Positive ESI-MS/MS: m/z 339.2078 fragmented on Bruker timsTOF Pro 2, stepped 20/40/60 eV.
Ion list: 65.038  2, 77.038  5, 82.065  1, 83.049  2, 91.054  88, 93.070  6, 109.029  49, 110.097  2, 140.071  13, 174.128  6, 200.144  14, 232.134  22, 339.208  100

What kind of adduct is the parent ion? [M+H]+. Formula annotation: C21H26N2O2. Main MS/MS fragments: 232.134 C14H18NO2+; 200.144 C14H18N+; 140.071 C7H10NO2+; 109.029 C6H5O2+; 91.054 C7H7+. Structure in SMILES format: Cc1occc1C(=O)N(C)C1CC2CCC(C1)N2Cc1ccccc1. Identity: N-{8-benzyl-8-azabicyclo[3.2.1]octan-3-yl}-N,2-dimethylfuran-3-carboxamide.
